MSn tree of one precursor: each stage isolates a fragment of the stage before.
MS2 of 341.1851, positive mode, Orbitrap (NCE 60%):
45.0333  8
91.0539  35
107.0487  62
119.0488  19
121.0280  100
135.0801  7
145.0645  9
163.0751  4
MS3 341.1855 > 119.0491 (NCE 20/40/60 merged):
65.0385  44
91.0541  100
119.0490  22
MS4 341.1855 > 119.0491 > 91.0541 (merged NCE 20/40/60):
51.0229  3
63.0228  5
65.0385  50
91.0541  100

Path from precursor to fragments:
C20H25N2O3+ -(C12H18N2O2)-> C8H7O+ -(CO)-> C7H7+
Determine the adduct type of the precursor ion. [M+H]+
Formula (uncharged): C20H24N2O3
Enter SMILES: CCCOc1ccccc1C(=O)N(CCC(N)=O)Cc1ccccc1
Compound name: N-(3-amino-3-oxopropyl)-N-benzyl-2-propoxybenzamide
